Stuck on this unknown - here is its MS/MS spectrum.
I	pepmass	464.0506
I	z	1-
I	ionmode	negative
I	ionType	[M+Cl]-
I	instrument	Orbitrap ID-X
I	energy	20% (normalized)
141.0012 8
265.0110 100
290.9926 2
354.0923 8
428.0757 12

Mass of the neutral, [M+Cl]- basis: 464.0506 - 34.9694 = 429.0812 Da
Elemental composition C20H19N3O4S2 (-1.2 ppm, RDBE 13), picked from 131 formulas within 5 ppm.
My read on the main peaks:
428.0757 C20H18N3O4S2-, loss of hydrogen chloride (ClH)
265.0110 C11H9N2O2S2-, loss of C9H10ClNO2
141.0012 C6H5O2S-, loss of C14H14ClN3O2S
So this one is 2-{[6-(BENZENESULFONYL)PYRIDAZIN-3-YL]SULFANYL}-N-(4-ETHOXYPHENYL)ACETAMIDE, C20H19N3O4S2, with SMILES CCOc1ccc(NC(=O)CSc2ccc(S(=O)(=O)c3ccccc3)nn2)cc1.
